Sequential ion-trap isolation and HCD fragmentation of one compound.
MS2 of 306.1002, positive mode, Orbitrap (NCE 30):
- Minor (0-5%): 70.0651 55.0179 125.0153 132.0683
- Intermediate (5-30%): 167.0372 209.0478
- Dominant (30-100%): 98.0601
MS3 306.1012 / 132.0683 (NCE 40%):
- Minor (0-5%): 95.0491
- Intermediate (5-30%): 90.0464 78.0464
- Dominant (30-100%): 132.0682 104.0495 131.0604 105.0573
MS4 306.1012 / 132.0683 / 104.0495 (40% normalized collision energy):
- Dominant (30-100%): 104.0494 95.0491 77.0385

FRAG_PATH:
C15H17ClN3O2+, minus C7H9ClNO2 gives C8H8N2+, minus CH2N gives C7H6N+
adduct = [M+H]+
formula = C15H16ClN3O2
smiles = O=C1CCCC(Cc2nc(Cc3cccc(Cl)c3)no2)N1
